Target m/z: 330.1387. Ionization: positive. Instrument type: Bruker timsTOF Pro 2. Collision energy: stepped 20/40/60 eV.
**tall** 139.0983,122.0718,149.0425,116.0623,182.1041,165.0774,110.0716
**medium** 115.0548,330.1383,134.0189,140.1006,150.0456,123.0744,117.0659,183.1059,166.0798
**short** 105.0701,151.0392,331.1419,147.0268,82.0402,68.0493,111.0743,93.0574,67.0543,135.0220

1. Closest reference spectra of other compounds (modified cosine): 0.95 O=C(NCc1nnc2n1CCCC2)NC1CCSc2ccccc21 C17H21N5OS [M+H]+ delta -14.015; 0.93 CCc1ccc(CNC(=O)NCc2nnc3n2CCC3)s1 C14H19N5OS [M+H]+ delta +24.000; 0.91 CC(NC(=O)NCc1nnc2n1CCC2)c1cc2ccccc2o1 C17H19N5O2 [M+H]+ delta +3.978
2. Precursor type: [M+H]+
3. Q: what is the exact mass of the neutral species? 329.1310
4. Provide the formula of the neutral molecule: C16H19N5OS
5. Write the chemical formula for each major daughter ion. 182.1041 C7H12N5O+; 149.0425 C9H9S+; 139.0983 C6H11N4+; 122.0718 C6H8N3+; 116.0623 C9H8+
6. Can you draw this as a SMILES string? O=C(NCc1nnc2n1CCC2)NC1CCSc2ccccc21
